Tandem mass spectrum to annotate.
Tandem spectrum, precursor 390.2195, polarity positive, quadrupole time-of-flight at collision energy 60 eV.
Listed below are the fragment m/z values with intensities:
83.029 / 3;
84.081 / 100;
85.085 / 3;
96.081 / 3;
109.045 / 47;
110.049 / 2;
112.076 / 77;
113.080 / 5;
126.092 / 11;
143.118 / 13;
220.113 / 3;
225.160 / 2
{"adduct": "[M+H]+", "neutral_mass": "389.2115", "precursor_ion": "C21H29FN3O3+", "fragments": "143.118 C7H15N2O+, 126.092 C7H12NO+, 112.076 C6H10NO+, 109.045 C7H6F+, 84.081 C5H10N+", "diagnostic_ions": "109.045 = fluorobenzyl, 84.081 = tetrahydropyridinium (piperidine type)", "formula": "C21H28FN3O3", "rdbe": "9", "groups": "amide, benzene ring, piperidine, aryl fluoride", "smiles": "CC(=O)NC1CCCN(C(=O)C2CCCN(C(=O)Cc3ccc(F)cc3)C2)C1"}
